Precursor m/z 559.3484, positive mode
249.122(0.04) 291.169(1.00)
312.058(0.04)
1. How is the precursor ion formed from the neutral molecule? [2M+Na]+
2. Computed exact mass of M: 268.1787
3. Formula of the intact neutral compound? C14H24N2O3
4. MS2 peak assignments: 291.169 C14H24N2NaO3+
5. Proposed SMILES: CC(C)OC(=O)C1CCN(C(=O)N2CCCC2)CC1
6. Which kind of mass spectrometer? Bruker timsTOF Pro 2
7. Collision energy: stepped 20/40/60 eV
8. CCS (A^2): 232.4
